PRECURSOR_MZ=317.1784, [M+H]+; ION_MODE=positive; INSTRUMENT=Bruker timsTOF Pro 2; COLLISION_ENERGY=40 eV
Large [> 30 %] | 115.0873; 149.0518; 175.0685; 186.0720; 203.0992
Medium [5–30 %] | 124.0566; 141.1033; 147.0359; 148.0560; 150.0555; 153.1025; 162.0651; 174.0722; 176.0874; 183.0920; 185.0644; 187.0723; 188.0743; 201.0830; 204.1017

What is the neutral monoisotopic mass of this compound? 316.1699. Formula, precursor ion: C17H22FN4O+. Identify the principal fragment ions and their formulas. 203.0992 C12H12FN2+, 186.0720 C12H9FN+, 149.0518 C8H6FN2+. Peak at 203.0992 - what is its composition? C12H12FN2+. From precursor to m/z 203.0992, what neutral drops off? C5H10N2O. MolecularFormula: C17H21FN4O. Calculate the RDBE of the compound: 9. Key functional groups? aniline nitrogen; nitrile; urea; benzene ring; piperidine; aryl fluoride. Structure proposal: CCN1CCN(C2CCN(c3cccc(F)c3C#N)CC2)C1=O.
